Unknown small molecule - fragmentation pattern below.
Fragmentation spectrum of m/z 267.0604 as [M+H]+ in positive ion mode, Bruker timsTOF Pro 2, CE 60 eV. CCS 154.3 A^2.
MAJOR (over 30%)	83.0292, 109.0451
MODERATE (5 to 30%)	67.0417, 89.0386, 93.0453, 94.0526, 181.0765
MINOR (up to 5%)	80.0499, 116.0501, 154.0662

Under [M+H]+, neutral M equals 267.0604 - 1.0073 = 266.0531 Da.
Mass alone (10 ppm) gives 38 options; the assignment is C12H11FN2O2S, error +2.2 ppm, RDBE 8.
Given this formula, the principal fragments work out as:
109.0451 C7H6F+, loss of C5H6N2O2S; fluorobenzyl
94.0526 C5H6N2+, loss of C7H6FO2S
93.0453 C5H5N2+, loss of C7H7FO2S
89.0386 C7H5+, loss of C5H7FN2O2S
Matched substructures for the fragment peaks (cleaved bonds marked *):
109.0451 *Cc1ccc(F)cc1
94.0526 *Nc1cccnc1
93.0453 *Nc1cccnc1
89.0386 *Cc1ccc(*)cc1
These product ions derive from O=S(=O)(Cc1ccc(F)cc1)Nc1cccnc1, molecular formula C12H11FN2O2S.
